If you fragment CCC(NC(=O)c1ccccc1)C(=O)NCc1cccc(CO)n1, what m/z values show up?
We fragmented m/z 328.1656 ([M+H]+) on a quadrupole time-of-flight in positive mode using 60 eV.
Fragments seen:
77.039|81 C6H5+, 79.055|7 C6H7+, 80.050|5 C5H6N+, 92.050|5 C6H6N+, 93.058|8 C6H7N+
94.065|6 C6H8N+, 104.050|3 C7H6N+, 105.034|100 C7H5O+, 121.077|7 C7H9N2+, 122.061|4 C7H8NO+
Ion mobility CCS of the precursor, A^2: 176.3
